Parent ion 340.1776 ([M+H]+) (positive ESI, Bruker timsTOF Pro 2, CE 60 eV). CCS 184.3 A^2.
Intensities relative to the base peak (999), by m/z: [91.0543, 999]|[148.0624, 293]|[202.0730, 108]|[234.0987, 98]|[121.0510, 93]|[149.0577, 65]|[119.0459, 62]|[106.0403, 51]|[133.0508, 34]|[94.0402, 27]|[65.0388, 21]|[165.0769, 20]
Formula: C18H21N5O2
Groups: methoxy, aniline nitrogen, benzene ring, pyrimidine
Smiles: CCC(Cc1ccccc1)c1nc(-c2cnc(COC)nc2N)no1
